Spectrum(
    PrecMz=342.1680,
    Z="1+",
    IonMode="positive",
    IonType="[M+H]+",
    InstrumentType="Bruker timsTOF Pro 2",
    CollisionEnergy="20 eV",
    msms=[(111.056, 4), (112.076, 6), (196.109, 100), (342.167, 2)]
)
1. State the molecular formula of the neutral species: C16H19N7O2
2. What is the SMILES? Cc1nnc(C2CN(Cc3nnnn3-c3ccccc3)CC(C)O2)o1
